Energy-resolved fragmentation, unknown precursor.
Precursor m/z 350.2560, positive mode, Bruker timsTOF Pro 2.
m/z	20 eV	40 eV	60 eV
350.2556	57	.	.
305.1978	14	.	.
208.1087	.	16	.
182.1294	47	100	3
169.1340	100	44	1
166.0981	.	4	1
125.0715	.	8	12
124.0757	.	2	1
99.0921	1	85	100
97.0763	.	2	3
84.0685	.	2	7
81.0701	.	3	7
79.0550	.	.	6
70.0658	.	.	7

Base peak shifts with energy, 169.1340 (C9H17N2O+) first, then 99.0921 (C5H11N2+) at the top of the ramp.
- What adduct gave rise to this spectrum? [M+H]+
- What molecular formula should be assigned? C18H31N5O2
- Tentative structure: Cc1cc(CN2CCN(C(=O)NCC3(N(C)C)CCCC3)CC2)no1
- Known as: N-{[1-(dimethylamino)cyclopentyl]methyl}-4-[(5-methyl-1,2-oxazol-3-yl)methyl]piperazine-1-carboxamide
